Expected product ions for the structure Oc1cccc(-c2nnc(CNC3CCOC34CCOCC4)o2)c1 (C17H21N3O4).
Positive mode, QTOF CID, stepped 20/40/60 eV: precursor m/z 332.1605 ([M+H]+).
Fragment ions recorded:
+++ (30-100%): 163.051 [C8H7N2O2+]	170.118 [C9H16NO2+]	192.078 [C9H10N3O2+]
++ (5-30%): 91.054 [C7H7+]	93.034 [C6H5O+]	93.070 [C7H9+]	95.050 [C6H7O+]	95.086 [C7H11+]	96.081 [C6H10N+]	97.065 [C6H9O+]	108.081 [C7H10N+]	120.045	121.028	126.091 [C7H12NO+]	141.091 [C8H13O2+]	152.108 [C9H14NO+]	175.050 [C9H7N2O2+]	302.150 [C16H20N3O3+]	314.151 [C17H20N3O3+]	332.161 [C17H22N3O4+]
CCS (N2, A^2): 181.7
